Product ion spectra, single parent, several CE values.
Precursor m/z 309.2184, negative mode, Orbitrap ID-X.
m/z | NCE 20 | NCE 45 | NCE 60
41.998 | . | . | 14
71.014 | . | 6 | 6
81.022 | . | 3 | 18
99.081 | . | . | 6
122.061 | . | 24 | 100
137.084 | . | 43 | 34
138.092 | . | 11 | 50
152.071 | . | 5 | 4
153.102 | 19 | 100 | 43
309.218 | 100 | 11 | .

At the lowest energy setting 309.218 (C17H29N2O3-) is the base peak; at the highest, 122.061 (C7H8NO-) is.
- Adduct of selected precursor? [M-H]-
- Determine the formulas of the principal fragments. 153.102 C8H13N2O-, 138.092 C8H12NO-, 137.084 C8H11NO-, 122.061 C7H8NO-, 81.022 C4H3NO-, 41.998 CNO-
- Deduce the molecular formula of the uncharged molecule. C17H30N2O3
- What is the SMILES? CCCCCC(O)CCC(=O)NNC1=CC(=O)CC(C)(C)C1
